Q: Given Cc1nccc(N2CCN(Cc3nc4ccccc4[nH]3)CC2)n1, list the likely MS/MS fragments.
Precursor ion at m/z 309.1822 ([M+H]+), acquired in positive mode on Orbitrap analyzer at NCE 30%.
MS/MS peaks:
82.065 67
110.071 36
131.060 495
136.087 710
162.103 350
179.129 731
191.129 999
309.183 431
